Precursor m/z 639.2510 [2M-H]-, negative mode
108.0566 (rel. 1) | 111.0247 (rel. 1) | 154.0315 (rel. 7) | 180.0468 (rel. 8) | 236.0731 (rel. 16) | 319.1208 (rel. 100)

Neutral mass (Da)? 320.1285
Which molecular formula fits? C15H17FN4O3
Which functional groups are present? amide; methoxy; benzene ring; aryl fluoride
Any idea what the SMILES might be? COc1ccc(F)cc1C(=O)NCC1CCC(c2ncn[nH]2)O1
Which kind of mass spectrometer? Bruker timsTOF Pro 2
CE: 20/40/60 eV combined
Collision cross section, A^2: 235.8
